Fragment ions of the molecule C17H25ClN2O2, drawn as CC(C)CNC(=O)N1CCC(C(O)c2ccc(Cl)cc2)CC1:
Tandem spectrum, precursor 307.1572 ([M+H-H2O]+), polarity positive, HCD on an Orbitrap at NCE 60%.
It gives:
56.0492 (47) C3H6N+
82.0648 (63) C5H8N+
125.0150 (100) C7H6Cl+
128.0617 (45) C10H8+
130.0649 (68)
144.0930 (58) C11H12+
166.0416 (44) C9H9ClN+
